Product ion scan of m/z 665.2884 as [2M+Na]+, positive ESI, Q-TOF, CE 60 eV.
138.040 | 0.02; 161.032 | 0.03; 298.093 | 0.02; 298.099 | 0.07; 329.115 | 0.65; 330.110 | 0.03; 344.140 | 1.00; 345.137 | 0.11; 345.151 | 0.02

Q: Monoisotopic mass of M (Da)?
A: 321.1489
Q: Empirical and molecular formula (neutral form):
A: C16H20FN3O3
Q: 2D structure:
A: c1(C(C)NC(=O)c2c(C)nn(C)c2OC)cc(F)ccc1OC
